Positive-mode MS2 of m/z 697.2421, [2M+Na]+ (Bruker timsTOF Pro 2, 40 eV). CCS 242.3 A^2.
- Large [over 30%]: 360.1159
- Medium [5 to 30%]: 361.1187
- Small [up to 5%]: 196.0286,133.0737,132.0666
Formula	C16H20FN3O2S
Fragments	133.0737 C6H10N2Na+
Name	1-[(1-ethyl-2-methyl-1H-imidazol-4-yl)sulfonyl]-7-fluoro-8-methyl-1,2,3,4-tetrahydroquinoline
Smiles	CCn1cc(S(=O)(=O)N2CCCc3ccc(F)c(C)c32)nc1C
